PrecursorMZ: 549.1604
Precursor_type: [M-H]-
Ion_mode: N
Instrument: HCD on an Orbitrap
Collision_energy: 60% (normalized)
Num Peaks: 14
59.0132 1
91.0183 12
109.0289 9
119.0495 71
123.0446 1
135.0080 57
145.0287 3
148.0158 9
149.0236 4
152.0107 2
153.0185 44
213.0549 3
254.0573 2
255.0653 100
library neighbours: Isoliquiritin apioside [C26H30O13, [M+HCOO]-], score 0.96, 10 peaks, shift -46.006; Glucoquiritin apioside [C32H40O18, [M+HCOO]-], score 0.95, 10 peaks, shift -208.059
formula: C26H30O13
fragments: 255.0653 C15H11O4-; 153.0185 C7H5O4-; 135.0080 C7H3O3-; 119.0495 C8H7O-; 91.0183 C6H3O-
class: Phenylpropanoids and polyketides / Flavonoids
groups: ketone; phenol; alcohol; glycoside; benzene ring
name: Licraside
smiles: O=C(C=Cc1ccc(O)cc1)c1ccc(OC2OC(CO)C(O)C(O)C2OC2OCC(O)(CO)C2O)cc1O
main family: Fabaceae
